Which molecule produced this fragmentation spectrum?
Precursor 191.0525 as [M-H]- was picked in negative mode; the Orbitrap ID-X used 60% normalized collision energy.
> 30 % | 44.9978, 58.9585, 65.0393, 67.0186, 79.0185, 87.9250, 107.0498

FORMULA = C8H10F2O3
SMILES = CC1(C(=O)O)CCOC12CC2(F)F
